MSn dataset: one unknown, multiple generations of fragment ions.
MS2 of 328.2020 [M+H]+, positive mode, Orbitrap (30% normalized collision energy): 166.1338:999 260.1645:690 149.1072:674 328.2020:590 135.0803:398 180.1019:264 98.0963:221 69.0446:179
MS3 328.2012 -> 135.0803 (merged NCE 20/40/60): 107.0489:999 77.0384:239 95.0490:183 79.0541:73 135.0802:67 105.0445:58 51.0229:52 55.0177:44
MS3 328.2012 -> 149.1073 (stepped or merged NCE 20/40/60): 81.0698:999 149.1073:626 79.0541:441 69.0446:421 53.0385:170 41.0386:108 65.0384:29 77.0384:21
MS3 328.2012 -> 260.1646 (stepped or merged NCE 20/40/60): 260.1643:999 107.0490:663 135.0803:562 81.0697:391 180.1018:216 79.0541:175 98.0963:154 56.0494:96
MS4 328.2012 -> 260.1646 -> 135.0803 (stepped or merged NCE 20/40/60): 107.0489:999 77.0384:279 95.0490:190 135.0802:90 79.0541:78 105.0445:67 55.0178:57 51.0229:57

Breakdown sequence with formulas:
C19H26N3O2+ -(C10H15N3O)-> C9H11O+
C19H26N3O2+ -(C10H13NO2)-> C9H13N2+
C19H26N3O2+ -(C3H4N2)-> C16H22NO2+ -(C7H11NO)-> C9H11O+
What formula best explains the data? C19H25N3O2. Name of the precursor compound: 2-(4-ethoxyphenyl)-N-[4-(1H-pyrazol-1-yl)cyclohexyl]acetamide. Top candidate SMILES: c1cc(OCC)ccc1CC(=O)NC1CCC(n2cccn2)CC1.
